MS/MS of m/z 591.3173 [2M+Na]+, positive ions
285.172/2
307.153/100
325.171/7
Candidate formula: C16H20N4O. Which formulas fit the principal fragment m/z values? 307.153 C16H20N4NaO+. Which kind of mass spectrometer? Bruker timsTOF Pro 2. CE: 20 eV. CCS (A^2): 233.2.
